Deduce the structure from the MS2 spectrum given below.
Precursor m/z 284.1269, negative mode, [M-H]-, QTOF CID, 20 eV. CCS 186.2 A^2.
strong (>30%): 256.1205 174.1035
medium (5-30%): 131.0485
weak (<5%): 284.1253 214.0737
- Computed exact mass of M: 285.1338
- Formula, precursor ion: C13H14N7O-
- What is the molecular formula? C13H15N7O
- How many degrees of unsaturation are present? 10
- What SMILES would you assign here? CC(C)n1cc2cc(NC(=O)Cn3cnnn3)ccc2n1
- Common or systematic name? N-[2-(propan-2-yl)-2H-indazol-5-yl]-2-(1H-1,2,3,4-tetrazol-1-yl)acetamide
